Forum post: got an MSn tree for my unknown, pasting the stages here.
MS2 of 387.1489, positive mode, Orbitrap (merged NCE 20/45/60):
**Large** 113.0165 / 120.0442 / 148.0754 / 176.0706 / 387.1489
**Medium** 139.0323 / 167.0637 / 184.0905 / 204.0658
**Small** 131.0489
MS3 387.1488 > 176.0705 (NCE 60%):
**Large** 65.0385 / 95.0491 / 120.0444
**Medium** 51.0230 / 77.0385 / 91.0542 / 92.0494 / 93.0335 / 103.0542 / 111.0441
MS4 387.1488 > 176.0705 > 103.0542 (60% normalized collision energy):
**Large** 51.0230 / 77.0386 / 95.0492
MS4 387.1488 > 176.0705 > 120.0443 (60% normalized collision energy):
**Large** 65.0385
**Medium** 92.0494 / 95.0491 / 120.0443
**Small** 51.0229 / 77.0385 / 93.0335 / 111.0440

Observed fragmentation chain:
C19H23N4O3S+ -(C9H13N3OS)-> C10H10NO2+ -(C2H3NO2)-> C8H7+
C19H23N4O3S+ -(C9H13N3OS)-> C10H10NO2+ -(C3H4O)-> C7H6NO+
{"adduct": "[M+H]+", "formula": "C19H22N4O3S", "smiles": "CC1Oc2ccccc2N(CC(=O)NC2CCN(c3nccs3)CC2)C1=O"}
